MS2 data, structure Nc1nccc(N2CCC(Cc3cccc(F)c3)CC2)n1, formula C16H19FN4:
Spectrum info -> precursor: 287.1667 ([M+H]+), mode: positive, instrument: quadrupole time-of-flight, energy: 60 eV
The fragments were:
medium: 149.082, 133.065, 137.083, 163.098, 122.072, 109.064, 146.072, 160.087, 81.045, 115.055, 107.061, 68.037, 148.074 | strong: 95.048, 123.067, 177.114, 135.066, 109.045, 94.040
